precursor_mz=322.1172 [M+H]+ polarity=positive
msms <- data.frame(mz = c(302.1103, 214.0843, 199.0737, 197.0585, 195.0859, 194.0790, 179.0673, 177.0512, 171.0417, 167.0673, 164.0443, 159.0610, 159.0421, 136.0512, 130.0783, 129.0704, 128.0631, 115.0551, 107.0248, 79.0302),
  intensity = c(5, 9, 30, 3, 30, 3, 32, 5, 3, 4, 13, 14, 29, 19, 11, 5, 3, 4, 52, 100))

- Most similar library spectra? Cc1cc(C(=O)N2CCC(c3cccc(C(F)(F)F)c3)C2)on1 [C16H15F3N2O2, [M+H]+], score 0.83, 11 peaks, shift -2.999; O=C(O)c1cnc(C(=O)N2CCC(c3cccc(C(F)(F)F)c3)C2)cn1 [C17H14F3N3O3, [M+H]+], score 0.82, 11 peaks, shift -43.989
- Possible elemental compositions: C13H16ClN7O (-1.8 ppm), C16H14F3N3O (+3.2 ppm), C11H15N9OS (-6.6 ppm), C9H20FNO10 (+8.7 ppm); 50 CHNOPSFCl formulas within 10 ppm
- Which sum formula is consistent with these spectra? C16H14F3N3O
- Can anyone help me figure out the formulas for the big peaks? 214.0843 C11H11F3N+, 199.0737 C11H10F3+, 195.0859 C11H11F2N+, 177.0512 C11H7F2+, 159.0421 C8H6F3+, 136.0512 C6H6N3O+, 129.0704 C10H9+, 107.0248 C5H3N2O+
- What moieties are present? amide; benzene ring; pyrrolidine; trifluoromethyl
- Deduced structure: O=C(c1cnccn1)N1CCC(c2cccc(C(F)(F)F)c2)C1
- What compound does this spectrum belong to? 2-{3-[3-(trifluoromethyl)phenyl]pyrrolidine-1-carbonyl}pyrazine
- Instrument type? Bruker timsTOF Pro 2
- Which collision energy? 40 eV
